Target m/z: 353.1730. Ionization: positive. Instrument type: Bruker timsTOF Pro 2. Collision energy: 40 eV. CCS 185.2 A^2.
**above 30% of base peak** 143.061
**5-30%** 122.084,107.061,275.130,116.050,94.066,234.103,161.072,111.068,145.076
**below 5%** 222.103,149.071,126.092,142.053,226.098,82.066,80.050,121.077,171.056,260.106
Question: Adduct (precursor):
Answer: [M+H]+
Question: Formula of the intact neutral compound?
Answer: C18H20N6O2
Question: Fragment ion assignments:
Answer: 143.061 C9H7N2+; 122.084 C7H10N2+; 107.061 C6H7N2+
Question: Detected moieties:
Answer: amide; methoxy; pyridine; pyrrolidine
Question: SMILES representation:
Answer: c1c(C2CN(C(=O)c3cc(-n4cccc4)ccn3)CC2OC)nnn1C
